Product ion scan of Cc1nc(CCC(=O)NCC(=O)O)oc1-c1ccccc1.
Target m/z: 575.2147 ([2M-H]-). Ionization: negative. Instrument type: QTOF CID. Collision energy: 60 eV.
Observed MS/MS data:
| m/z | rel. int. |
|---|---|
| 74.025 | 95 |
| 77.039 | 8 |
| 80.051 | 9 |
| 119.050 | 4 |
| 131.049 | 4 |
| 133.063 | 5 |
| 137.071 | 4 |
| 147.057 | 4 |
| 158.059 | 8 |
| 168.082 | 16 |
| 182.099 | 8 |
| 184.078 | 4 |
| 186.093 | 100 |
| 225.106 | 8 |
| 243.114 | 27 |
Collision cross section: 230.7
